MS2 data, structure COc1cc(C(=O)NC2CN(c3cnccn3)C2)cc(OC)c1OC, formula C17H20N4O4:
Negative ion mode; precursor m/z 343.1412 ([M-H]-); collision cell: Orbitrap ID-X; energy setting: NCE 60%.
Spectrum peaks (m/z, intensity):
mz_array: [206.0449, 205.0372, 191.0215, 166.0626, 151.0392, 137.0237, 94.0404, 41.9980]
intensity_array: [15, 16, 25, 76, 100, 17, 48, 64]
label: ["C10H8NO4-", null, null, null, "C8H7O3-", null, "C4H4N3-", "CNO-"]
